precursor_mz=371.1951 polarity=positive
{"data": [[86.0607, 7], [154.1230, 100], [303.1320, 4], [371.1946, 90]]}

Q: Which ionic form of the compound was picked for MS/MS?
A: [M+H]+
Q: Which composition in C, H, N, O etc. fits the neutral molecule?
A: C19H25F3N2O2
Q: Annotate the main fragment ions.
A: 303.1320 C14H18F3N2O2+, 154.1230 C9H16NO+, 86.0607 C4H8NO+
Q: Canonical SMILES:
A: O=C(Nc1cccc(CCC(F)(F)F)c1)C1COCCN1C1CCCC1
Q: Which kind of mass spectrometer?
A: Bruker timsTOF Pro 2
Q: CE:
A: 20 eV
Q: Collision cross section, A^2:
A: 178.2
